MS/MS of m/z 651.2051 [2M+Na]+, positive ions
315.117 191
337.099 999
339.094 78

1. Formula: C17H18N2O2S
2. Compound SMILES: O=C(C1Cc2ccccc2O1)N1CCCCC1c1nccs1
3. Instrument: Bruker timsTOF Pro 2
4. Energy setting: 40 eV
5. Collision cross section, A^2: 243.3
